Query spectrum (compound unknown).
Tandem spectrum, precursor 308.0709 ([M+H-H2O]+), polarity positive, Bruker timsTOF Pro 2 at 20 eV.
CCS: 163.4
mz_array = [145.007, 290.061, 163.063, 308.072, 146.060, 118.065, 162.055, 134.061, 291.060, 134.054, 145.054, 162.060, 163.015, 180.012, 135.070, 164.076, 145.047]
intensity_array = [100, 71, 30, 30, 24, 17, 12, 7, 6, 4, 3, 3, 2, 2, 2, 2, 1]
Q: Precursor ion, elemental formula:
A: C13H14N3O4S+
Q: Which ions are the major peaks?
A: 290.061 C13H12N3O3S+; 163.063 C9H9NO2+; 145.007 C4H5N2O2S+
Q: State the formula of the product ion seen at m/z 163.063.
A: C9H9NO2+
Q: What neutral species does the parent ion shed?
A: H2O (water) to 290.061
Q: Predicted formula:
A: C13H15N3O5S
Q: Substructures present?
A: carboxylic acid; alcohol; aniline nitrogen; sulfonamide; benzene ring; pyrazole
Q: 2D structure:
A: Cc1[nH]ncc1S(=O)(=O)N(CCO)c1ccccc1C(=O)O
